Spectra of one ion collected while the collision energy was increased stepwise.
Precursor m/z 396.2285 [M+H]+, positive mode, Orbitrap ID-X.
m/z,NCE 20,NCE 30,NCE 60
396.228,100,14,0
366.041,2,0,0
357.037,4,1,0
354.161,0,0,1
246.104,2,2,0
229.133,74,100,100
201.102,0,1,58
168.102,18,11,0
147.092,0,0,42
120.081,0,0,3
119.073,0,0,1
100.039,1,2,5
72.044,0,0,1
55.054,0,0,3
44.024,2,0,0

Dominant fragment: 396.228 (C23H30N3O3+) at low energy, 229.133 (C14H17N2O+) at high energy.
FRAGMENTS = 229.133 C14H17N2O+, 201.102 C12H13N2O+, 168.102 C9H14NO2+, 147.092 C9H11N2+
FORMULA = C23H29N3O3
SMILES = O=C(NC1CCCC1)C1CC(=O)N(c2ccc3c(c2)CCN3C(=O)C2CCC2)C1
